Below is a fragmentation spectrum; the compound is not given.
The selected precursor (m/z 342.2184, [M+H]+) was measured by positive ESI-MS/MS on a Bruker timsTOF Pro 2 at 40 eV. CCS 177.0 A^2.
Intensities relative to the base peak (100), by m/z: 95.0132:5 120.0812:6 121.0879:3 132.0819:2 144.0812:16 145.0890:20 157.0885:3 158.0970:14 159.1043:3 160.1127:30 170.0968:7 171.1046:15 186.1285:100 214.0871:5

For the [M+H]+ case the neutral comes to 342.2184 - 1.0073 = 341.2111 Da.
Neutral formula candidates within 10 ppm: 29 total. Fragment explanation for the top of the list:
C13H27N9S +0.3 ppm, 93%
C20H27N3O2 +2.3 ppm, 99%
C15H25F2N7 -8.3 ppm, 91%
C25H27N -9.5 ppm, 94%
m/z 95.0132 fits C20H27N3O2 (as C5H3O2+) and rules out C25H27N.
Top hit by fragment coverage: C20H27N3O2 [+2.3 ppm, RDBE 9]
So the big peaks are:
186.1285 C13H16N+, loss of C7H12N2O2
171.1046 C12H13N+, loss of C8H15N2O2
170.0968 C12H12N+, loss of C8H16N2O2
160.1127 C11H14N+, loss of C9H14N2O2
158.0970 C11H12N+, loss of C9H16N2O2
145.0890 C10H11N+, loss of C10H17N2O2
144.0812 C10H10N+, loss of C10H18N2O2
Answer: N-{2-[(dimethylamino)methyl]-4-methylphenyl}-1-(furan-3-carbonyl)piperidin-4-amine; C20H27N3O2; Cc1ccc(NC2CCN(C(=O)c3ccoc3)CC2)c(CN(C)C)c1
